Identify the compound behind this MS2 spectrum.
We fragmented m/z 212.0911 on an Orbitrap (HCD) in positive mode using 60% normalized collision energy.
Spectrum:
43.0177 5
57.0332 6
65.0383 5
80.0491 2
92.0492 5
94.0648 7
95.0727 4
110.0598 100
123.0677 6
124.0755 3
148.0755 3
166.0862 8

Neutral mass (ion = [M+H]+): 212.0911 - 1.0073 = 211.0838 Da.
4 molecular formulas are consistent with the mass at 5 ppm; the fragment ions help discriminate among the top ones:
C5H14ClN5O2 +1.0 ppm, 7%
C8H15F2NOS -2.0 ppm, 9%
C10H13NO4 -3.0 ppm, 100%
C11H14FNS +3.4 ppm, 15%
Peak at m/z 110.0598: consistent with C6H8NO+ from C10H13NO4, impossible for C11H14FNS.
Note: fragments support C10H13NO4 best. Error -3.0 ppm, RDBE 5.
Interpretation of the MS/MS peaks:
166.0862 C9H12NO2+, loss of formic acid (or H2O + CO) (CH2O2)
123.0677 C7H9NO+, loss of C3H5O3
110.0598 C6H8NO+, loss of C4H6O3
94.0648 C6H8N+, loss of C4H6O4
92.0492 C6H6N+, loss of C4H8O4
57.0332 C3H5O+, loss of C7H9NO3
43.0177 C2H3O+, loss of C8H11NO3
Observed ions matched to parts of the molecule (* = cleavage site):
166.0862 *C(C)(O)Cn1c(C)cccc1=O
123.0677 *Cn1c(C)cccc1=O
110.0598 *n1c(C)cccc1=O
57.0332 *CC(*)(C)O
All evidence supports C10H13NO4 with the connectivity c1(=O)cccc(C)n1CC(C)(O)C(=O)O.
